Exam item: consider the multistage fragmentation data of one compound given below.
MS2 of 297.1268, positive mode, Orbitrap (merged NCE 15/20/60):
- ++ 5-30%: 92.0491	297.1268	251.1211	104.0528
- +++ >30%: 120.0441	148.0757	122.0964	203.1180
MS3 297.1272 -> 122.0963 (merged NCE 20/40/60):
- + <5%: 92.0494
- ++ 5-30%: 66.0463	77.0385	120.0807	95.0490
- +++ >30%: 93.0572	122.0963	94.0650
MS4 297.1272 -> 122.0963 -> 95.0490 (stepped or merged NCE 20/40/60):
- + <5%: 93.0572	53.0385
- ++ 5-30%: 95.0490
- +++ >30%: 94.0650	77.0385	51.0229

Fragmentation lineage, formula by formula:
C14H21N2O3S+ -(C6H9NO3S)-> C8H12N+
Which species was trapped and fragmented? [M+H]+. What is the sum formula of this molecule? C14H20N2O3S. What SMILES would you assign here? CCN(C(=O)NC(CCSC)C(=O)O)c1ccccc1.
